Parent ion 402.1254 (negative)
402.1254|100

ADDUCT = [M+Cl]-
CANDIDATE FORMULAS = C10H19F6N7O (+1.3 ppm), C17H25N3O4S (-1.6 ppm), C17H28ClF2NOS (+3.2 ppm), C8H24F3N9S2 (+3.2 ppm); 37 CHNOPSFCl formulas within 5 ppm
FORMULA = C17H25N3O4S
INSTRUMENT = Orbitrap ID-X
COLLISION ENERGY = NCE 15%
